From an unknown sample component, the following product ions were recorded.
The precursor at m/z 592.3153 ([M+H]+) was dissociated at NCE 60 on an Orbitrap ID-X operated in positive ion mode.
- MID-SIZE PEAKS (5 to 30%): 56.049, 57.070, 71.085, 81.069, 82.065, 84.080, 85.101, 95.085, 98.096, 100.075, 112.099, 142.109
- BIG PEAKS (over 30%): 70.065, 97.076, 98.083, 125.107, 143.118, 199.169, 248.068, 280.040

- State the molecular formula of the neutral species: C32H44F3N3O2S
- Identify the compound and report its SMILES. CCCCCCCCCC(=O)OCCN1CCN(CCCN2c3ccccc3Sc3ccc(C(F)(F)F)cc32)CC1
- Which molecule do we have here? Fluphenazine decanoate
